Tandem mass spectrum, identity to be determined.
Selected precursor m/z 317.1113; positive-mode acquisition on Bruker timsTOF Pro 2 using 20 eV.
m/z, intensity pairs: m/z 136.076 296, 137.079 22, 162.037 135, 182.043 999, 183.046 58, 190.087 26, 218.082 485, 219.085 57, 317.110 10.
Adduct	[M+H]+
Neutral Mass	316.1035
Precursor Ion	C14H16F3N2O3+
Formula	C14H15F3N2O3
Rdbe	7
Groups	amide, benzene ring, trifluoromethyl
Smiles	O=C(CCC(=O)N1CCOc2ccccc21)NCC(F)(F)F
